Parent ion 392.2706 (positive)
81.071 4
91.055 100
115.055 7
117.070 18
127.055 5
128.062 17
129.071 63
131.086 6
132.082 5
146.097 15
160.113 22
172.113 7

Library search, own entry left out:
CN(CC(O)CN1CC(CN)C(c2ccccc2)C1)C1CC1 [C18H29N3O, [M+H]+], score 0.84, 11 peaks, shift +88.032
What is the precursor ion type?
[M+H]+
Elemental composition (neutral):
C25H33N3O
Substructure-indicative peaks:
91.055 = benzyl/tropylium
Name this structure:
2-[(3R,4R)-3-(aminomethyl)-4-phenylpyrrolidin-1-yl]-N-[cyclopentyl(phenyl)methyl]acetamide
SMILES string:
NCC1CN(CC(=O)NC(c2ccccc2)C2CCCC2)CC1c1ccccc1
Instrument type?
Bruker timsTOF Pro 2
Which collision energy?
60 eV
CCS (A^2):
206.3
